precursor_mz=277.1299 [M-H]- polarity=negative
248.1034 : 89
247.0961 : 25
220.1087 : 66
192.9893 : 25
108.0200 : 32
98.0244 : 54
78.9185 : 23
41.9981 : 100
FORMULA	C13H18N4O3
SMILES	O=C1CC(C(=O)Nc2cnn(CC3CCCO3)c2)CN1
INSTRUMENT	Orbitrap ID-X
COLLISION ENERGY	45% (normalized)
